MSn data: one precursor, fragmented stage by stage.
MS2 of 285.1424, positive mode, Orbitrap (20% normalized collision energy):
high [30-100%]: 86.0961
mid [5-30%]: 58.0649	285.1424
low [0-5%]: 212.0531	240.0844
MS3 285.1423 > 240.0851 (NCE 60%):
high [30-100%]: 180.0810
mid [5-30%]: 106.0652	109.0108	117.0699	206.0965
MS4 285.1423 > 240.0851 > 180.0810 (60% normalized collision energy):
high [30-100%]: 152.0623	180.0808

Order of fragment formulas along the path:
C17H21N2S+ -(C2H7N)-> C15H14NS+ -(C2H4S)-> C13H10N+
adduct: [M+H]+
formula: C17H20N2S
smiles: CN(C)CCCN1c2ccccc2Sc2ccccc21
name: promazine
